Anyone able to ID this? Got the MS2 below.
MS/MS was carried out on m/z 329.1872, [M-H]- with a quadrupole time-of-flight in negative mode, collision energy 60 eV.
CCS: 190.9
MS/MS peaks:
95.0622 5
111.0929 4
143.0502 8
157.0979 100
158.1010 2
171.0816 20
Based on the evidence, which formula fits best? C19H26N2O3. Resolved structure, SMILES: CC1(NCC(=O)O)CCN(C(=O)Cc2ccc3c(c2)CCCC3)C1.
